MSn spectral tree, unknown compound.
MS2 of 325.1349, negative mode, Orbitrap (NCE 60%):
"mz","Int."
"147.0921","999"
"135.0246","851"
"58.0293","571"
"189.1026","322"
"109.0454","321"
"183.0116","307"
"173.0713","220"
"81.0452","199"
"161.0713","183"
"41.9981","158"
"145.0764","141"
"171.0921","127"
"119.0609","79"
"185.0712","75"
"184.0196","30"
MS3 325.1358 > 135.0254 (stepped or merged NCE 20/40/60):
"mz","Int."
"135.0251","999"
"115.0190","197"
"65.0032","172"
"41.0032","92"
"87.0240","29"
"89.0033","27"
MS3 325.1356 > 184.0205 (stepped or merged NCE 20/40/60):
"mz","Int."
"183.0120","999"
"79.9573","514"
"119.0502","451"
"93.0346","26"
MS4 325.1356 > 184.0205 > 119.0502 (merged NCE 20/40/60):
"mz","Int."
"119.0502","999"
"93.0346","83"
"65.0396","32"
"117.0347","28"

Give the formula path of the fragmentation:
C19H18FN2O2- -(C11H14N2O)-> C8H4FO-
1. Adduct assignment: [M-H]-
2. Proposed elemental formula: C19H19FN2O2
3. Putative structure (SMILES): c1ccc(F)cc1CC(=O)N1CCCc2c(NC(C)=O)cccc21
